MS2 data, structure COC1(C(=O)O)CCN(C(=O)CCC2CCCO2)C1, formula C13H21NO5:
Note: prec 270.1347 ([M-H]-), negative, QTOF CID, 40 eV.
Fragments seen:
112.077 4 C6H10NO-,
124.078 12 C7H10NO-,
142.086 10,
144.067 100 C6H10NO3-,
196.133 8,
226.147 2 C12H20NO3-,
238.108 3 C12H16NO4-,
270.136 4 C13H20NO5-
Collision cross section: 165.7
